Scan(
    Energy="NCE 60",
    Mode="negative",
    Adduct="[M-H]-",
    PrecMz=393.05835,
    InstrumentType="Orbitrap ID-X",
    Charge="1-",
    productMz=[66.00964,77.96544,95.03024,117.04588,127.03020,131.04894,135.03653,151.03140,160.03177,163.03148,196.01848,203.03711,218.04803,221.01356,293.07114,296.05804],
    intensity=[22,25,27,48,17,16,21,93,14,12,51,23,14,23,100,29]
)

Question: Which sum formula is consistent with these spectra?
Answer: C15H12F2N6O3S
Question: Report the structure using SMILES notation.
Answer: Nc1nc(Nc2ccc(S(N)(=O)=O)cc2)nn1C(=O)c1c(F)cccc1F
